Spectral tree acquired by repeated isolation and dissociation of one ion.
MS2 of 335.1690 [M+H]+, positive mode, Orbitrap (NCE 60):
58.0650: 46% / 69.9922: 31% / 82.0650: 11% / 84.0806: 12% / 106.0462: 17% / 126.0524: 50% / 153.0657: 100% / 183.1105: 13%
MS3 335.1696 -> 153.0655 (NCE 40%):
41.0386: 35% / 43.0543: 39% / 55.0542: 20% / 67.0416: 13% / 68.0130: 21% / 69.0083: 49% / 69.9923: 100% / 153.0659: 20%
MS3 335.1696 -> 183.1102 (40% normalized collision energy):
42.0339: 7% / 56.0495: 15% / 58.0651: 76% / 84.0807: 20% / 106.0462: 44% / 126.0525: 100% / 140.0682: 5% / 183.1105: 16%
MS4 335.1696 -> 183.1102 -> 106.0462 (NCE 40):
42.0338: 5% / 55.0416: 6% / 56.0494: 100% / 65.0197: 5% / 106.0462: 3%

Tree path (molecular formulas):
C14H22F3N4O2+ -(C7H13F3N2)-> C7H9N2O2+
C14H22F3N4O2+ -(C7H8N2O2)-> C7H14F3N2+ -(C3H8FN)-> C4H6F2N+
1. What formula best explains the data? C14H21F3N4O2
2. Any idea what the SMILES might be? CC(C)c1cc(NC(=O)N2CCN(CC(F)(F)F)C(C)C2)no1
